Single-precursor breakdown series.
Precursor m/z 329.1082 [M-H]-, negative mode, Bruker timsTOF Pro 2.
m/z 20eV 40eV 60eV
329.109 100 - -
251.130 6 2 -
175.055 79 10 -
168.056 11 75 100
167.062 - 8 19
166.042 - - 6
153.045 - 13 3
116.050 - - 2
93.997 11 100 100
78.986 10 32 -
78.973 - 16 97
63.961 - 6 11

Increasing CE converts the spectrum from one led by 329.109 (C16H17N4O2S-) to one led by 168.056 (C10H6N3-).
{"formula": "C16H18N4O2S", "name": "N-[1-(3-cyanoquinolin-4-yl)piperidin-3-yl]methanesulfonamide", "smiles": "CS(=O)(=O)NC1CCCN(c2c(C#N)cnc3ccccc23)C1"}
